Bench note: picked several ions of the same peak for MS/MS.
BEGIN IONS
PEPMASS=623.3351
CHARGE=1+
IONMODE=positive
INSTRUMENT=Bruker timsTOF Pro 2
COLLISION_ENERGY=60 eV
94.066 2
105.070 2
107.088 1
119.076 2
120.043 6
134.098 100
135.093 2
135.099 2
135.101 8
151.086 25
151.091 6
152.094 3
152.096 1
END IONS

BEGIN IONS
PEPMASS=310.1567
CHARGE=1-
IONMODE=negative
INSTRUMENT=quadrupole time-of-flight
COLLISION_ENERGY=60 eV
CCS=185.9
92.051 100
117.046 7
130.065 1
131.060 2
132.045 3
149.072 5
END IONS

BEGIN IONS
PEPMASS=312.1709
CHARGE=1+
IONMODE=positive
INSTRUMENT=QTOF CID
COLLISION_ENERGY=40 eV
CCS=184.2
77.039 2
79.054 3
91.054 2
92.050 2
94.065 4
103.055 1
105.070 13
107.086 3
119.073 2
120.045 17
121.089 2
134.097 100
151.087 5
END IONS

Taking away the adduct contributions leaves 311.1639 from 623.3351 as [2M+H]+; 311.1640 from 310.1567 as [M-H]-; 311.1636 from 312.1709 as [M+H]+.
{"formula": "C18H21N3O2", "fragments": "from the [M+H]+ precursor, 151.087 C8H11N2O+; 134.097 C9H12N+; 120.045 C7H6NO+; 105.070 C8H9+; 94.065 C6H8N+", "smiles": "N(C(=O)CNc1cccc(C)c1C)c1ccc(C(=O)NC)cc1"}
